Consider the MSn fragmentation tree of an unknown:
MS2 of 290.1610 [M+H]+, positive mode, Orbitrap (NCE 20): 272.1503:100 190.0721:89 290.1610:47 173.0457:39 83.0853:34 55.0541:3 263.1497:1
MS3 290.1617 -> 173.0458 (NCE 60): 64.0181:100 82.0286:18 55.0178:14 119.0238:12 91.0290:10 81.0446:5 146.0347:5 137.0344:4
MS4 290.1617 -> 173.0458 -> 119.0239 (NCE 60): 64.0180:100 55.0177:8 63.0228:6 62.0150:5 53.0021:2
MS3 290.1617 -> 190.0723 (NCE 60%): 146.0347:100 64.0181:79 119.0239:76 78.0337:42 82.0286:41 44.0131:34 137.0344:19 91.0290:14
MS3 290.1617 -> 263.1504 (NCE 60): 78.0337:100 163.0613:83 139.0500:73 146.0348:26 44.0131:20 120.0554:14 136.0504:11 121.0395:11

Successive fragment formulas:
C14H20N5O2+ -(C6H15NO)-> C8H5N4O+ -(C2H2N2)-> C6H3N2O+
C14H20N5O2+ -(C6H12O)-> C8H8N5O+
C14H20N5O2+ -(CHN)-> C13H19N4O2+
Question: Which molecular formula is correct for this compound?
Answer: C14H19N5O2
Question: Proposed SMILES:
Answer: CC(C)(O)C(C)(C)NC(=O)c1ccc(-n2cncn2)nc1
